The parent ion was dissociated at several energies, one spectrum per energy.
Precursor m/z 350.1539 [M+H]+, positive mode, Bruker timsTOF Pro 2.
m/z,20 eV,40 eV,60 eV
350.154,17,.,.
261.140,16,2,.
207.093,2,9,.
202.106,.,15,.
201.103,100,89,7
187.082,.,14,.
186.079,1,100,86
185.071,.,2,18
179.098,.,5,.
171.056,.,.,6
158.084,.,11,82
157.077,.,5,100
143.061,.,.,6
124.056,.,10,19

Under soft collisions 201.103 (C12H13N2O+) leads; under hard collisions 157.077 (C10H9N2+) leads.
Fragments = 201.103 C12H13N2O+; 186.079 C11H10N2O+; 185.071 C11H9N2O+; 158.084 C10H10N2+; 157.077 C10H9N2+
Formula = C17H23N3O3S
Smiles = C=CCCCS(=O)(=O)NC(c1cccc(OC)c1)c1nccn1C
